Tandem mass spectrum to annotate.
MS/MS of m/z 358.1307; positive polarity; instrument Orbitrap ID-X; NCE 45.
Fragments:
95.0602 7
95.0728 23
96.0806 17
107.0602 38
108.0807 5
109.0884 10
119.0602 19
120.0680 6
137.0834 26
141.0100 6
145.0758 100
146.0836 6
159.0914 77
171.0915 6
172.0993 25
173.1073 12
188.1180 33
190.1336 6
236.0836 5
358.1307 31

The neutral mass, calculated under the [M+H]+ assumption, is 358.1307 - 1.0073 = 357.1234 Da.
37 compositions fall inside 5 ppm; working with C19H20ClN3O2 (-2.7 ppm; RDBE 11).
The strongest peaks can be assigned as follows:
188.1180 C11H14N3+, loss of C8H7ClO2
172.0993 C11H12N2+, loss of C8H9ClNO2
159.0914 C10H11N2+, loss of C9H10ClNO2
145.0758 C9H9N2+, loss of C10H12ClNO2
119.0602 C7H7N2+, loss of C12H14ClNO2
107.0602 C6H7N2+, loss of C13H14ClNO2
95.0728 C6H9N+, loss of C13H12ClN2O2
Fragment-to-structure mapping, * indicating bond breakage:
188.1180 *N1CCC2CN(c3ccccn3)CC21
172.0993 *CCC1CN(c2ccccn2)CC1*
159.0914 *CC1CN(c2ccccn2)CC1*
145.0758 *C1CN(c2ccccn2)CC1*
Pretty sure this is O=C(COc1ccc(Cl)cc1)N1CCC2CN(c3ccccn3)CC21 - formula checks out as C19H20ClN3O2.
